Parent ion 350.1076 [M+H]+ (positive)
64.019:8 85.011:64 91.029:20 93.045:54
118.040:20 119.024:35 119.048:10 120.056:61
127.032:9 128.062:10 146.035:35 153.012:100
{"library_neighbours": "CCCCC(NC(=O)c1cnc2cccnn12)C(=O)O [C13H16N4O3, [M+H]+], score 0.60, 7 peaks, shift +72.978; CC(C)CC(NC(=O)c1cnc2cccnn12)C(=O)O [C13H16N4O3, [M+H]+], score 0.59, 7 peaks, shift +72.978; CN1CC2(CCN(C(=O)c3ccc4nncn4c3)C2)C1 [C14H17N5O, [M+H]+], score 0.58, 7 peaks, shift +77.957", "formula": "C18H15N5OS", "fragments": "153.012 C6H5N2OS+, 146.035 C7H4N3O+, 127.032 C5H7N2S+, 120.056 C6H6N3+, 118.040 C6H4N3+", "groups": "amide; benzene ring; pyridine; thiazole", "smiles": "Cc1sc(NC(=O)c2ccc3nncn3c2)nc1Cc1ccccc1", "name": "N-(4-benzyl-5-methyl-1,3-thiazol-2-yl)-[1,2,4]triazolo[4,3-a]pyridine-6-carboxamide", "instrument": "Bruker timsTOF Pro 2", "collision_energy": "60 eV", "ccs": "189.6"}
